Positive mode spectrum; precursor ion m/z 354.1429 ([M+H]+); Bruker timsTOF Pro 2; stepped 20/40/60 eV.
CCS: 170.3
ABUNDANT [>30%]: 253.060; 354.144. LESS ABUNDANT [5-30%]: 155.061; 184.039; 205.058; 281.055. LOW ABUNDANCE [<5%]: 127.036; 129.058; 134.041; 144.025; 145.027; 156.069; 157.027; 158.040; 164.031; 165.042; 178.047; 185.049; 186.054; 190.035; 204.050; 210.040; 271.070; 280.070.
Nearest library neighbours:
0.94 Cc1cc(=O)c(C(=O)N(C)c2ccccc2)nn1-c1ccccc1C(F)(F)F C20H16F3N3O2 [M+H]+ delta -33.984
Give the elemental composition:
C17H18F3N3O2
Looking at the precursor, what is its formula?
C17H19F3N3O2+
Annotate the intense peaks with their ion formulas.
281.055 C13H8F3N2O2+; 253.060 C12H8F3N2O+; 156.069 C10H8N2+
Identify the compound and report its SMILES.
CCN(CC)C(=O)c1nn(-c2ccccc2C(F)(F)F)c(C)cc1=O
Title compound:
N,N-diethyl-6-methyl-4-oxo-1-[2-(trifluoromethyl)phenyl]-1,4-dihydropyridazine-3-carboxamide
